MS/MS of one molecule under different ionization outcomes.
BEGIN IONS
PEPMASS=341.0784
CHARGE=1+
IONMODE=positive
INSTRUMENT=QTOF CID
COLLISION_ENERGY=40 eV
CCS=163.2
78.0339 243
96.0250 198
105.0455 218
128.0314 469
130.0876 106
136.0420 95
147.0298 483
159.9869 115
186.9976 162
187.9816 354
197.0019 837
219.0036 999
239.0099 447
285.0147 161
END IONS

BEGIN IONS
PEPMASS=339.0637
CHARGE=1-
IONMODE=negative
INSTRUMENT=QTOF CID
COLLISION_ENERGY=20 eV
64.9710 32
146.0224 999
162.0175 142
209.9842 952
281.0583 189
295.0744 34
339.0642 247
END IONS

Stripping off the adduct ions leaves 340.0711 from 341.0784 as [M+H]+; 340.0710 from 339.0637 as [M-H]-.
Question: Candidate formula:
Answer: C12H15F3N2O4S
Question: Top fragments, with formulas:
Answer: from the [M+H]+ precursor, 285.0147 C8H8F3N2O4S+; 239.0099 C7H6F3N2O2S+; 219.0036 C7H5F2N2O2S+; 197.0019 C7H5N2O3S+; 78.0339 C5H4N+
Question: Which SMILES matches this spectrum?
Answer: CCC(C)N(CC(=O)O)S(=O)(=O)c1cccnc1C(F)(F)F
